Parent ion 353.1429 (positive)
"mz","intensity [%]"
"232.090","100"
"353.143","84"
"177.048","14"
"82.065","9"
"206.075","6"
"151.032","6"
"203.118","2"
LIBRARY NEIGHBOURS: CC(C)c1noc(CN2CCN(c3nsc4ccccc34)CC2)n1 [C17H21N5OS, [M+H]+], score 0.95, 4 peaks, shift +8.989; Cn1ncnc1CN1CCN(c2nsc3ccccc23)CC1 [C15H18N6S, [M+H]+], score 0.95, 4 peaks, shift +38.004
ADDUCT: [M+H]+
NEUTRAL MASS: 352.1358
CANDIDATE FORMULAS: C19H20N4OS (-0.5 ppm), C9H18F2N10OS (+0.7 ppm), C19H26ClO2P (-0.8 ppm), C15H26Cl2F4 (+2.4 ppm), C20H21N2O2P (+4.4 ppm); 38 CHNOPSFCl formulas within 5 ppm
FORMULA: C19H20N4OS
FRAGMENTS: 232.090 C12H14N3S+, 177.048 C9H9N2S+, 82.065 C5H8N+
SMILES: O=C(CN1CCN(c2nc3ccccc3s2)CC1)Nc1ccccc1
INSTRUMENT: Orbitrap ID-X
COLLISION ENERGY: NCE 20%
